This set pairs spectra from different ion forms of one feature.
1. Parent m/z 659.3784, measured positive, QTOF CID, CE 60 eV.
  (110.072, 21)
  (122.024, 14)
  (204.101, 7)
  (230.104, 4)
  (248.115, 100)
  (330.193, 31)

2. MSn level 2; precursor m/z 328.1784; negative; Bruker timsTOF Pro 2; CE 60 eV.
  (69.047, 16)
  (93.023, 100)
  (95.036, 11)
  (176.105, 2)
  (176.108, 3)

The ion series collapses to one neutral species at 329.1856 from 659.3784 as [2M+H]+; 329.1857 from 328.1784 as [M-H]-.
{"formula": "C17H23N5O2", "fragments": "from the [M-H]- precursor, 95.036 C3H3N4-", "name": "2-(cyclohexyloxy)-N-[(4-ethyl-4H-1,2,4-triazol-3-yl)methyl]pyridine-4-carboxamide", "smiles": "CCn1cnnc1CNC(=O)c1ccnc(OC2CCCCC2)c1"}
